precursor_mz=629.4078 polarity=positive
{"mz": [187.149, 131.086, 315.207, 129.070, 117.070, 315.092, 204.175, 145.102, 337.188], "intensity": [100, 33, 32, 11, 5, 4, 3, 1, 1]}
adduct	[2M+H]+
neutral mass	314.1994
formula	C19H26N2O2
precursor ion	C38H53N4O4+
smiles	c1cc(CC(C)C)ccc1C(NC(=O)C1CCC(=O)N1)C1CC1
instrument	Bruker timsTOF Pro 2
collision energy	20/40/60 eV combined
ccs	256.9
